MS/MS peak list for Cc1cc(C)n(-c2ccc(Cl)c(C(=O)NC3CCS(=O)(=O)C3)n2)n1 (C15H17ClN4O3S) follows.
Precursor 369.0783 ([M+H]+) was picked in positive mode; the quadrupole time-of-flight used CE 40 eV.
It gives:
+++, above 30% of base peak | 206.049,171.080
++, 5-30% | 234.043,233.060,170.072
+, below 5% | 369.079,224.060
CCS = 178.8
